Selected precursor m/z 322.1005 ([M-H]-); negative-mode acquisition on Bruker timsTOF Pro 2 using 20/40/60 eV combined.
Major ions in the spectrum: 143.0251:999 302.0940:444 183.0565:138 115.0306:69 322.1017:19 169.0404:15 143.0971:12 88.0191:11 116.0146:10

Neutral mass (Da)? 323.1070
Best-matching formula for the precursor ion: C18H13FN3O2-
Fragment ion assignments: 302.0940 C18H12N3O2-; 183.0565 C11H7N2O-; 143.0251 C8H3N2O-; 115.0306 C7H3N2-
Any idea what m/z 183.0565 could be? C11H7N2O-
Proposed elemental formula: C18H14FN3O2
double_bond_equivalents: 13
Functional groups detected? amide; lactam; nitrile; benzene ring; aryl fluoride
What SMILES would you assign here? N#Cc1ccc(F)c(NC(=O)C2CC(=O)N(c3ccccc3)C2)c1
